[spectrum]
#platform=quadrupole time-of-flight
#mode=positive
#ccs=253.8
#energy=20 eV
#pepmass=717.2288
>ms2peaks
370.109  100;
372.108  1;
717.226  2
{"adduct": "[2M+Na]+", "formula": "C18H21NO4S", "fragments": "370.109 C18H21NNaO4S+", "rdbe": "9"}
